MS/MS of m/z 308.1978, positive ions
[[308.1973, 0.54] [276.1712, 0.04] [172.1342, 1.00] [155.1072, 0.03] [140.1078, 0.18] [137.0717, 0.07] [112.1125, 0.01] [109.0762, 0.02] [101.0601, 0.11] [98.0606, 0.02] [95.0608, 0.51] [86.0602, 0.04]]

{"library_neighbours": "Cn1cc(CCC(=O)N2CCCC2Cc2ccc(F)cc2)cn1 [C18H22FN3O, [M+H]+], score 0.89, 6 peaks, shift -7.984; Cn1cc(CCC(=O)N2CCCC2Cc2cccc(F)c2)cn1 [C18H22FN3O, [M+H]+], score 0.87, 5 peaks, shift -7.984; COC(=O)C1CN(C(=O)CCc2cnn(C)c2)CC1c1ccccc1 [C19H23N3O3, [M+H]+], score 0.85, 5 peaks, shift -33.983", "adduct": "[M+H]+", "formula": "C16H25N3O3", "fragments": "276.1712 C15H22N3O2+, 172.1342 C9H18NO2+, 140.1078 C8H14NO+, 137.0717 C7H9N2O+, 101.0601 C5H9O2+, 95.0608 C5H7N2+, 86.0602 C4H8NO+", "smiles": "c1c(CCC(=O)N2CCC(C(=O)OC)C2C(C)C)cnn1C", "instrument": "Bruker timsTOF Pro 2", "collision_energy": "20/40/60 eV combined", "ccs": "180.7"}
